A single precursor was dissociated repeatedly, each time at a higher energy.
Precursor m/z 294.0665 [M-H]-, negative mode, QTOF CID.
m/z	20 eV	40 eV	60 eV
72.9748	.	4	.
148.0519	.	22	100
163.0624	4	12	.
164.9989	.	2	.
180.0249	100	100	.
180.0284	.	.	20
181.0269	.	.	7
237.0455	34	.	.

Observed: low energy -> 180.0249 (C7H6N3OS-) base peak; high energy -> 148.0519 (C7H6N3O-) base peak.
1. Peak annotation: 237.0455 C9H9N4O2S-; 180.0249 C7H6N3OS-; 148.0519 C7H6N3O-
2. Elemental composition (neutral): C11H13N5O3S
3. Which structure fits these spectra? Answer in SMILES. CNC(=O)NC(=O)CSc1nnc(-c2ccco2)n1C
